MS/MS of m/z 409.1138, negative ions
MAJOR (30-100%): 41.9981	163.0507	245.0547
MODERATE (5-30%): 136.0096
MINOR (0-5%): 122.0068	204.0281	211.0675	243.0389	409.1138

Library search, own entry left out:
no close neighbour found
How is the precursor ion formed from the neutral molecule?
[M-H]-
Formulas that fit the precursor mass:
C21H19FN4O2S (-0.5 ppm), C11H24ClFN4O9 (-1.2 ppm), C20H26O5S2 (-2.7 ppm), C20H23FO6S (+2.8 ppm), C10H21F3N6O6S (+3.8 ppm); 102 CHNOPSFCl formulas within 5 ppm
Which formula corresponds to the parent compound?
C21H19FN4O2S
Identify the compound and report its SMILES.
Cc1nn(Cc2ccc(F)cc2)c2sc(C(=O)NCCc3ccc(=O)[nH]c3)cc12
Which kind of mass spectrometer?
Orbitrap ID-X
Energy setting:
NCE 30%
